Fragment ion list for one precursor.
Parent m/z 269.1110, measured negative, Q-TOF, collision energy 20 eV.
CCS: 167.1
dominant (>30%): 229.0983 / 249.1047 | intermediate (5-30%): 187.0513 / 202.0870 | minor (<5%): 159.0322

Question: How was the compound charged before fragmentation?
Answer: [M-H]-
Question: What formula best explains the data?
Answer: C13H16F2N2O2
Question: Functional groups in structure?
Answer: amide; pyridine
Question: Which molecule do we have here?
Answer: N-(3,3-difluorocyclobutyl)-6-(propan-2-yloxy)pyridine-3-carboxamide
Question: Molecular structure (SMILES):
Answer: CC(C)Oc1ccc(C(=O)NC2CC(F)(F)C2)cn1
